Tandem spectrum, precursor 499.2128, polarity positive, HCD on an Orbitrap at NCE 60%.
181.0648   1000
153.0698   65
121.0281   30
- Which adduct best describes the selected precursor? [M+H]+
- Elemental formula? C32H26N4O2
- Fragment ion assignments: 181.0648 C13H9O+, 153.0698 C12H9+
- What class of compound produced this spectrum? Anilides
- Resolved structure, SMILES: Cc1nc2c([nH]1)CCN(C(=O)c1ccc(NC(=O)c3ccccc3-c3ccccc3)cc1)c1ccccc1-2
- What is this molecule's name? Conivaptan
